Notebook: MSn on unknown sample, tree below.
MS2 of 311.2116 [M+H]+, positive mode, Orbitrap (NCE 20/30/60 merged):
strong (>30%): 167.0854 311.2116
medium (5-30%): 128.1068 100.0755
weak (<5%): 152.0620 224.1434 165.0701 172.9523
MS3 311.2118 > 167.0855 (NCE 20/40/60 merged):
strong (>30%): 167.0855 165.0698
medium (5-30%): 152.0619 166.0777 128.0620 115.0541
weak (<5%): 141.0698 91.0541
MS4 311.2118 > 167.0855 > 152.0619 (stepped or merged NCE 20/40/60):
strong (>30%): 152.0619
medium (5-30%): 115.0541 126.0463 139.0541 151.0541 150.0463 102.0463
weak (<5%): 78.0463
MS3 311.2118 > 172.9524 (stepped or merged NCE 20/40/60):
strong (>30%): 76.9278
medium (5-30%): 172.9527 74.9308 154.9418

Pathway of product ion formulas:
C20H27N2O+ -(C7H16N2O)-> C13H11+ -(CH3)-> C12H8+
Question: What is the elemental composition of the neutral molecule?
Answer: C20H26N2O
Question: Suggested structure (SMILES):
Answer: c1ccc(-c2ccc(CNCCCN3CCOCC3)cc2)cc1
